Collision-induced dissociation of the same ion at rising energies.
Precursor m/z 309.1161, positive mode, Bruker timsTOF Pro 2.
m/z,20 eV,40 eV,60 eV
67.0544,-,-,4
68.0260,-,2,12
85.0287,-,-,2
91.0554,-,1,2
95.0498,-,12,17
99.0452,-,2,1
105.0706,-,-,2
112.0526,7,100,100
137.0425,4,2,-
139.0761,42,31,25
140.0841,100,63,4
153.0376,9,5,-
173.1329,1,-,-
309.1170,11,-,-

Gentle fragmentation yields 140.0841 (C8H12O2+) as the main ion, while stronger fragmentation makes 112.0526 (C6H8O2+) the main ion.
adduct	[M+H-H2O]+
fragments	140.0841 C8H12O2+; 139.0761 C8H11O2+; 112.0526 C6H8O2+; 95.0498 C6H7O+; 68.0260 C4H4O+
formula	C16H22O5S
smiles	Cc1ccc(S(=O)(=O)C2(C(=O)OCCO)CCCC2)cc1C
name	2-hydroxyethyl 1-(3,4-dimethylbenzenesulfonyl)cyclopentane-1-carboxylate
